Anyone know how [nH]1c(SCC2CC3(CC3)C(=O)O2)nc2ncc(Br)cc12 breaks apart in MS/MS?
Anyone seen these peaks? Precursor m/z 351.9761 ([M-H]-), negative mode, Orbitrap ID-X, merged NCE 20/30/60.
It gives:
(57.9757,26) (78.9190,242) [Br-] (147.9979,39) [C6H2N3S-] (195.9519,70) [C6H3BrN3-] (226.9162,53) (227.9235,999) [C6H3BrN3S-] (307.9860,175) [C12H11BrN3S-] (351.9757,179) [C13H11BrN3O2S-]
